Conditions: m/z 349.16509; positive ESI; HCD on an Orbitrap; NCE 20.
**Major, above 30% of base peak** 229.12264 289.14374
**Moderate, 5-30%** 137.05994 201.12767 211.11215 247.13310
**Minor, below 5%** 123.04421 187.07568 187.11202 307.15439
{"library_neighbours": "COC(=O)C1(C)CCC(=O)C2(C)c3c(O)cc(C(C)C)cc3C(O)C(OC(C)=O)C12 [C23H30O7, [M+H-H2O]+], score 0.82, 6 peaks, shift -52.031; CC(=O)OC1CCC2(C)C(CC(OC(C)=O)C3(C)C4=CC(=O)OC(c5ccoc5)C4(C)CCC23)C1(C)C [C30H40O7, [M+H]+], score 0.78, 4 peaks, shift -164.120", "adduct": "[M+H]+", "formula": "C19H24O6", "neutral_losses": "C2H2O (ketene) to 307.15439; C2H4O2 (acetic acid) to 289.14374", "class": "Lipids and lipid-like molecules > Prenol lipids > Sesquiterpenoids", "smiles": "CC(=O)OC1CCC(C)C2(C)C(OC(C)=O)c3c(C)coc3C(=O)C12"}
